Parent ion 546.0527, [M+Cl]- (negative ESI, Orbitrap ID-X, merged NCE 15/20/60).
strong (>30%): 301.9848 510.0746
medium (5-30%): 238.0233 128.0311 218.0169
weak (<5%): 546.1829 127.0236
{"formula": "C24H21ClF3NO4S", "smiles": "c1(F)ccc(F)cc1N(C(C)c1ccc(F)cc1CCCC(=O)O)S(=O)(=O)c1ccc(Cl)cc1"}
